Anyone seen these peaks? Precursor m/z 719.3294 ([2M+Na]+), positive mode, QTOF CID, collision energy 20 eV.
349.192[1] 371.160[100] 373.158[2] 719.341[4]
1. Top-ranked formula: C19H20N6O
